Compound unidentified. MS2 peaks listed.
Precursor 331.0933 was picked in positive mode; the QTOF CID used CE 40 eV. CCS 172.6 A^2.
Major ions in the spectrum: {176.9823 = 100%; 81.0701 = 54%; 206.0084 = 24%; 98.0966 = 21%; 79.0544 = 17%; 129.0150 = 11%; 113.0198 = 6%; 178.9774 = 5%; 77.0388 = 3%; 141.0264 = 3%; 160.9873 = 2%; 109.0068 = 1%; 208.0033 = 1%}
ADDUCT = [M+H-H2O]+
NEUTRAL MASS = 348.0955
PRECURSOR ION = C14H17F2N2O3S+
FRAGMENTS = 206.0084 C7H6F2NO2S+; 176.9823 C6H3F2O2S+; 98.0966 C6H12N+; 81.0701 C6H9+; 79.0544 C6H7+
DIAGNOSTIC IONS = 77.0388 = phenyl
FORMULA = C14H18F2N2O4S
RDBE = 6
GROUPS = amide, alcohol, sulfonamide, benzene ring, aryl fluoride
NAME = 2-(2,6-difluorobenzenesulfonamido)-N-[(1-hydroxycyclopentyl)methyl]acetamide
SMILES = O=C(CNS(=O)(=O)c1c(F)cccc1F)NCC1(O)CCCC1
